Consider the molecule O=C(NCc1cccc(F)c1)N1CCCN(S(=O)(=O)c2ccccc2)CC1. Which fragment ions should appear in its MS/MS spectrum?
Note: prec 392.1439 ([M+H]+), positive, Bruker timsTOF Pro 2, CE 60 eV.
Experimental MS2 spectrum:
77.039:100[C6H5+] 99.092:85[C5H11N2+] 109.045:25[C7H6F+] 141.001:23 70.065:20[C4H8N+] 68.050:15[C4H6N+] 85.076:13[C4H9N2+] 184.043:7 241.100:7[C11H17N2O2S+] 126.079:4[C6H10N2O+] 69.057:3[C4H7N+] 83.029:3 125.006:3 97.077:3[C5H9N2+] 98.084:2[C5H10N2+] 213.068:2
Ion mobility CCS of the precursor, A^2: 186.4
